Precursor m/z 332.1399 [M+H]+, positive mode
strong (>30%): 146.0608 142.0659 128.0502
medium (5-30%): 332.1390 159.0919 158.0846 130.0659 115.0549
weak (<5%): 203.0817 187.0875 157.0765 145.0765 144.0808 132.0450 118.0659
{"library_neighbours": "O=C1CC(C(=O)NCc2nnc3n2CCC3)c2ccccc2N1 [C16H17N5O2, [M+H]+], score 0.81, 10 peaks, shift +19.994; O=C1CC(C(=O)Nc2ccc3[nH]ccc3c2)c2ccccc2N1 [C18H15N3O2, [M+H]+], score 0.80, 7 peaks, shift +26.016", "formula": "C20H17N3O2", "fragments": "159.0919 C10H11N2+, 146.0608 C9H8NO+, 142.0659 C10H8N+, 130.0659 C9H8N+, 128.0502 C9H6N+", "smiles": "O=C1CC(C(=O)NCc2ccnc3ccccc23)c2ccccc2N1", "instrument": "Bruker timsTOF Pro 2", "collision_energy": "40 eV", "ccs": "175.2"}
